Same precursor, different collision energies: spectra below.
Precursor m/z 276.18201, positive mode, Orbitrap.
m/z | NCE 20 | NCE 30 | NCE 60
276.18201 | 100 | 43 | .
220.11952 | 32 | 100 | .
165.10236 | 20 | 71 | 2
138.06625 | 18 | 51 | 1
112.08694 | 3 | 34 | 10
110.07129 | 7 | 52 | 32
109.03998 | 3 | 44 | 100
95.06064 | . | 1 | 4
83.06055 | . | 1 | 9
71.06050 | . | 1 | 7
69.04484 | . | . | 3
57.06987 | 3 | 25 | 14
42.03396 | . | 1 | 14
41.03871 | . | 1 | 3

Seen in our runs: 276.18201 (C14H22N5O+) tops the low-energy scan, 109.03998 (C5H5N2O+) tops the high-energy scan.
1. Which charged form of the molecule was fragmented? [M+H]+
2. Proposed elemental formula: C14H21N5O
3. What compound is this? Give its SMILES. Cc1c(C(=O)N(C)c2cnn(C)c2)cnn1CC(C)C
